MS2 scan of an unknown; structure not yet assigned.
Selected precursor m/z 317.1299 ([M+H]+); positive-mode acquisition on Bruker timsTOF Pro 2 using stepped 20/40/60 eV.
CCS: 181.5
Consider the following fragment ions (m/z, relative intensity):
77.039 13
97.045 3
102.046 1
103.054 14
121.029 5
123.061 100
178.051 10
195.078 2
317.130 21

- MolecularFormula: C17H17FN2O3
- Which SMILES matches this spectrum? Cc1ccc(CNC(=O)c2ccc(OCC(N)=O)cc2)cc1F
- Which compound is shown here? 4-(carbamoylmethoxy)-N-[(3-fluoro-4-methylphenyl)methyl]benzamide
